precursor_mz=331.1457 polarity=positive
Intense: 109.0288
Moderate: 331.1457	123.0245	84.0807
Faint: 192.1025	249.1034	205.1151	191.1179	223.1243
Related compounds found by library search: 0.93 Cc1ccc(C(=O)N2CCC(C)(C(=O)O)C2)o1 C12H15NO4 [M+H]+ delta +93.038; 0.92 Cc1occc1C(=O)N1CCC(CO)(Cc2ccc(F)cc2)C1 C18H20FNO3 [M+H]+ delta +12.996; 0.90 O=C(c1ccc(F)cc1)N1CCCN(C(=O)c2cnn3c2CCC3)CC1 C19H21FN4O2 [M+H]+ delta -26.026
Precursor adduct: [M+H]+
Enter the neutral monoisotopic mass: 330.1380
Possible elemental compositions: C20H23ClO2 (-0.7 ppm), C18H19FN2O3 (+1.4 ppm), C12H24ClFN2O5 (+8.0 ppm), C15H23FN2O3S (-8.8 ppm); 57 CHNOPSFCl formulas within 10 ppm
What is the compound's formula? C18H19FN2O3
Calculated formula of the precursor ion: C18H20FN2O3+
Top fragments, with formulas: 123.0245 C7H4FO+, 109.0288 C6H5O2+, 84.0807 C5H10N+
Notable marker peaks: 84.0807 = tetrahydropyridinium (piperidine type)
Predicted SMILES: C1CN(C(=O)c2ccoc2C)CCC1NC(=O)c1ccc(F)cc1
Which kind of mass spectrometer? Bruker timsTOF Pro 2
Which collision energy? 20 eV
CCS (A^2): 179.1
